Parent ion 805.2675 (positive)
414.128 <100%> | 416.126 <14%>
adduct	[2M+Na]+
formula	C19H25N3O2S2
instrument	Bruker timsTOF Pro 2
collision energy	20 eV
ccs	275.4
